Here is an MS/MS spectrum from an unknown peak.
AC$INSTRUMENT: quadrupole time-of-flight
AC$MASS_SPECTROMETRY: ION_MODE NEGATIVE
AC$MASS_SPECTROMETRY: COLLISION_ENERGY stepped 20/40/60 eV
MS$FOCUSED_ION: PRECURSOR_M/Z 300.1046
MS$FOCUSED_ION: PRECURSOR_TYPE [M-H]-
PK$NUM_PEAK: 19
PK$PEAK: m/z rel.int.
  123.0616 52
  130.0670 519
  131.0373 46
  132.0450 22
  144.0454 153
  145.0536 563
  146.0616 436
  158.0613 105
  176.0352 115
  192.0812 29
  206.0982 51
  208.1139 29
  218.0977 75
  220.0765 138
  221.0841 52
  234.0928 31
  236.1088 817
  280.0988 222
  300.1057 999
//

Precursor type [M-H]-; M(neutral) = 300.1046 + 1.0073 = 301.1119 Da.
Formula: C17H16FNO3, +1.5 ppm, RDBE 10 (one of 40 candidates at 10 ppm).
The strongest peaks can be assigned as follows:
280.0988 C17H14NO3-, loss of hydrogen fluoride (FH)
221.0841 C15H11NO-, loss of C2H4FO2
220.0765 C15H10NO-, loss of C2H5FO2
218.0977 C16H12N-, loss of CH3FO3
176.0352 C9H6NO3-, loss of C8H9F
158.0613 C10H8NO-, loss of C7H7FO2
146.0616 C9H8NO-, loss of C8H7FO2
145.0536 C9H7NO-, loss of C8H8FO2
144.0454 C9H6NO-, loss of C8H9FO2
Which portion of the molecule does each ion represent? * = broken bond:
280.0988 *c1ccccc1C(C)C(=O)NCc1cccc(C(=O)O)c1
176.0352 *C(=O)NCc1cccc(C(=O)O)c1
146.0616 *NC(=O)C(C)c1ccccc1*
145.0536 *NC(=O)C(C)c1ccccc1*
Note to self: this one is CC(C(=O)NCc1cccc(C(=O)O)c1)c1ccccc1F, C17H16FNO3.
